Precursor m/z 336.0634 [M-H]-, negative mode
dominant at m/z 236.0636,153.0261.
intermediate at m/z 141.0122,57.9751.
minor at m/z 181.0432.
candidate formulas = C11H17Cl2N5O3 (-0.5 ppm), C8H13F2N9S2 (+1.0 ppm), C18H7N7O (-1.6 ppm), C13H18F2NO3PS (-1.9 ppm), C15H13F2N3O2S (+3.0 ppm); 44 CHNOPSFCl formulas within 5 ppm
formula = C15H13F2N3O2S
precursor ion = C15H12F2N3O2S-
smiles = Cc1cc(=O)n2c(n1)SCC2CC(=O)Nc1ccc(F)c(F)c1
instrument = Orbitrap ID-X
collision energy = merged NCE 20/30/60
